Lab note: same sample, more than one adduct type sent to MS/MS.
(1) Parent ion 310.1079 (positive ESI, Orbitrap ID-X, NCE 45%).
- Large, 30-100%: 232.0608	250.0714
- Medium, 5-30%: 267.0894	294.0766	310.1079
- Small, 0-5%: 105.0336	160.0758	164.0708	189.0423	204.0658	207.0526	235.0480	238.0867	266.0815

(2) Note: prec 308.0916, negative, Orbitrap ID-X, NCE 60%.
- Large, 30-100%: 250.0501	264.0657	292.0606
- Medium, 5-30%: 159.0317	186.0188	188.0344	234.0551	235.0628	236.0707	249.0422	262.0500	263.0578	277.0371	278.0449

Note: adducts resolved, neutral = 309.1006 from 310.1079 as [M+H]+, 309.0989 from 308.0916 as [M-H]-.
{"formula": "C18H15NO4", "fragments": "from the [M-H]- precursor, 292.0606 C17H10NO4-; 277.0371 C16H7NO4-; 264.0657 C16H10NO3-; 262.0500 C16H8NO3-; 250.0501 C15H8NO3-", "smiles": "COc1cc(OC)c2c(=O)c(C(=O)c3ccccc3)c[nH]c2c1"}
